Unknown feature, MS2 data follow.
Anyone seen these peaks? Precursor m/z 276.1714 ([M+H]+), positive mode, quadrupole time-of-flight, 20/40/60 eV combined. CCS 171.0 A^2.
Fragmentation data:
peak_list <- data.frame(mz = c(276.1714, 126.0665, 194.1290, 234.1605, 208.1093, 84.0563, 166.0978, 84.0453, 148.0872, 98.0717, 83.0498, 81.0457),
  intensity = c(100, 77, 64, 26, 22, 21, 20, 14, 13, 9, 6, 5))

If [M+H]+ is correct, the neutral compound is 276.1714 - 1.0073 = 275.1641 Da.
9 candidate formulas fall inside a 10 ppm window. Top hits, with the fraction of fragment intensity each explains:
C8H21N9S +0.2 ppm, 95%
C15H21N3O2 +2.7 ppm, 100%
C13H26NO3P -3.3 ppm, 95%
C15H21N3O2 accounts for the largest share of fragment intensity and is selected (+2.7 ppm, RDBE 7).
Major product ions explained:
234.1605 C13H20N3O+, loss of C2H2O
208.1093 C10H14N3O2+, loss of C5H8
194.1290 C10H16N3O+, loss of C5H6O
166.0978 C8H12N3O+, loss of C7H10O
148.0872 C8H10N3+, loss of C7H12O2
126.0665 C5H8N3O+, loss of C10H14O
84.0453 C4H6NO+, loss of C11H16N2O
83.0498 C5H7O+, loss of C10H15N3O
81.0457 C4H5N2+, loss of C11H17NO2
Substructures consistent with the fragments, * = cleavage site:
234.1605 *C(CN(*)CC1CCC1)c1noc(C2CCC2)n1
208.1093 *N1CC(c2noc(C3CCC3)n2)CC1=O
84.0453 *C1CC(=O)N(*)C1
Pretty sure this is O=C1CC(c2noc(C3CCC3)n2)CN1CC1CCC1 - formula checks out as C15H21N3O2.
Chiral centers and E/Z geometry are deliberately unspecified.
